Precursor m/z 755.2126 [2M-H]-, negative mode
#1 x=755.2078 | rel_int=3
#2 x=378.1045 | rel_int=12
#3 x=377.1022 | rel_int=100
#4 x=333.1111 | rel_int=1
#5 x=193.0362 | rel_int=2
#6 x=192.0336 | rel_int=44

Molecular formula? C17H19ClN4O4. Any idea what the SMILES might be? Cc1nc(C(=O)N(CC(=O)O)C2CCOCC2)nn1-c1ccc(Cl)cc1. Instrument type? Bruker timsTOF Pro 2. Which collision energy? stepped 20/40/60 eV. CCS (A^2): 265.2.
